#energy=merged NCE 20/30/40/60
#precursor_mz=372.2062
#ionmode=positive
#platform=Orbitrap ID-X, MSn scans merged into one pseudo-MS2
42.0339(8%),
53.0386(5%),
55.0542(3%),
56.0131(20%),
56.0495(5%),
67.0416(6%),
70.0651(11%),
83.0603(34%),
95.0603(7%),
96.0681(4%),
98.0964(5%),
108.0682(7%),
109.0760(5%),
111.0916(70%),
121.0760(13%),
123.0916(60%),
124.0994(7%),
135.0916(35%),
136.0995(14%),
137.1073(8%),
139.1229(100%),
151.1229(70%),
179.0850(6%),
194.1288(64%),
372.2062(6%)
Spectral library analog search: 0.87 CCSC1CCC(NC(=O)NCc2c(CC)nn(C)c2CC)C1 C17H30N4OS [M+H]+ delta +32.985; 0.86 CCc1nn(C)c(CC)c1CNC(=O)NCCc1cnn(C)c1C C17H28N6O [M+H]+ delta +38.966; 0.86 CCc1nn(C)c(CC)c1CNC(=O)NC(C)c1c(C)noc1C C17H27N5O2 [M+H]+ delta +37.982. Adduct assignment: [M+H]+. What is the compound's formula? C16H29N5O3S. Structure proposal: CCc1nn(C)c(CC)c1CNC(=O)N1CCC(CS(N)(=O)=O)CC1.
